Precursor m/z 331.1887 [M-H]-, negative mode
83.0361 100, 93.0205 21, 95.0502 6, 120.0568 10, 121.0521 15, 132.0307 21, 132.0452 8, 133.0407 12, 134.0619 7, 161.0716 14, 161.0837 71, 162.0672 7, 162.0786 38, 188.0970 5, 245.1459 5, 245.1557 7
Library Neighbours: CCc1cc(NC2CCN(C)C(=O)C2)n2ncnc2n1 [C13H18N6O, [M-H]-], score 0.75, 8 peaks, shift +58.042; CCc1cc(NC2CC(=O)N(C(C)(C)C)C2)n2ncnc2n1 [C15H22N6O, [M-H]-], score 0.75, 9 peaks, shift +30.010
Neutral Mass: 332.1961
Formula: C16H24N6O2
Fragments: 162.0786 C7H8N5-, 161.0837 C8H9N4-, 132.0307 C5H2N5-
Smiles: CCc1cc(NC2CCN(C(=O)CCOC)CC2)n2ncnc2n1
Instrument: Bruker timsTOF Pro 2
Collision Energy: 60 eV
Ccs: 194.3
